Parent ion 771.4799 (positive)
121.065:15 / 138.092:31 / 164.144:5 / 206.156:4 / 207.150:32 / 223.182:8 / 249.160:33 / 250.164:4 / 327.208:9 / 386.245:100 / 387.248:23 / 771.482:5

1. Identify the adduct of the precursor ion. [2M+H]+
2. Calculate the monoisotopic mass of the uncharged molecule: 385.2365
3. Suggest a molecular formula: C22H31N3O3
4. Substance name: N-{2-[({[2-(4-hydroxyphenyl)ethyl]carbamoyl}amino)methyl]adamantan-2-yl}acetamide
5. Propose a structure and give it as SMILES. CC(=O)NC1(CNC(=O)NCCc2ccc(O)cc2)C2CC3CC(C2)CC1C3
6. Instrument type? Bruker timsTOF Pro 2
7. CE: 20/40/60 eV combined
8. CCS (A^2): 279.9
